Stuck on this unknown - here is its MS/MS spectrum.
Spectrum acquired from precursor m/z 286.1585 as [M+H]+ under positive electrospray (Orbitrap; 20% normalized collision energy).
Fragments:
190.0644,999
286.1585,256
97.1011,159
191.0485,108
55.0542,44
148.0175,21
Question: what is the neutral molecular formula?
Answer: C13H23N3O2S
Question: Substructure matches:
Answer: sulfonamide; imidazole
Question: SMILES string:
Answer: CC(C)n1cnc(S(=O)(=O)NC2CCCC2(C)C)c1
